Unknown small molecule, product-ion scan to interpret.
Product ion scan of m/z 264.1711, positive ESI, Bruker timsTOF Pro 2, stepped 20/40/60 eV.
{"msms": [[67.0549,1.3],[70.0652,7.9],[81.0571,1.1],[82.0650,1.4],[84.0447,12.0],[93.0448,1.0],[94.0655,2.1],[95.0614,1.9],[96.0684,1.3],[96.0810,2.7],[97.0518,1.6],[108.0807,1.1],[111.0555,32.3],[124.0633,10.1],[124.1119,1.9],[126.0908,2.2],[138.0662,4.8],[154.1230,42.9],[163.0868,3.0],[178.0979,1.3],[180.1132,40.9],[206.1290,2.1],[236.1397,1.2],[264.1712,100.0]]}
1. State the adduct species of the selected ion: [M+H]+
2. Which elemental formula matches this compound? C14H21N3O2
3. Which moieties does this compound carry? phenol; tertiary amine; morpholine; pyrimidine
4. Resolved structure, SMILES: Cc1cc(O)nc(CN2CC(C)OC3(CCC3)C2)n1
